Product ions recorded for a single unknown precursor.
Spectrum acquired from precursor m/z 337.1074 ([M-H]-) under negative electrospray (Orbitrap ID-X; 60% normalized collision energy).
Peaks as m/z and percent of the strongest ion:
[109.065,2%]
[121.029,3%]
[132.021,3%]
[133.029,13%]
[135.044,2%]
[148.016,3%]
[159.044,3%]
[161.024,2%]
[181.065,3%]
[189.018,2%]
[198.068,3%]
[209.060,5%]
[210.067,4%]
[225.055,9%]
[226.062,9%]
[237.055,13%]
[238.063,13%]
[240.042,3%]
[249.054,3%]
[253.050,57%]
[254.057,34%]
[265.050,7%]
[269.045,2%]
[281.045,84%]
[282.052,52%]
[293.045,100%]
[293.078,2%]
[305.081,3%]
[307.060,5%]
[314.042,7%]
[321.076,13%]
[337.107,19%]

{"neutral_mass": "338.1154", "precursor_ion": "C20H17O5-", "fragments": "321.076 C19H13O5-, 282.052 C16H10O5-, 281.045 C16H9O5-, 254.057 C15H10O4-, 253.050 C15H9O4-, 238.063 C15H10O3-, 237.055 C15H9O3-, 133.029 C8H5O2-", "neutral_losses": "C4H8 (butene) to 281.045", "formula": "C20H18O5", "rdbe": "12", "class": "Phenylpropanoids and polyketides > Isoflavonoids", "np_class": "Shikimates and Phenylpropanoids > Isoflavonoids", "groups": "phenol, benzene ring, prenyl", "name": "Wighteone", "smiles": "CC(C)=CCc1c(O)cc2occ(-c3ccc(O)cc3)c(=O)c2c1O", "reported_from": "Lupinus albus, Erythrina suberosa, Erythrina variegata, among others"}
